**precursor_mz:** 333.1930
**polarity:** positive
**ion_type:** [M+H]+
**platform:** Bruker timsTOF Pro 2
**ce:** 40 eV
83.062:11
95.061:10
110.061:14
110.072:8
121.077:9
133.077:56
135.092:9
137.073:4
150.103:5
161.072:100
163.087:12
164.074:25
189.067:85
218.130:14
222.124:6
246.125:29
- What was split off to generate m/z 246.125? C4H9NO
- Give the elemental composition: C17H24N4O3
- Key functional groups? amide; lactam; imidazole
- Propose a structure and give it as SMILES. Cn1ccnc1C1C(C(=O)N2CCCCO2)CCC(=O)N1C1CC1
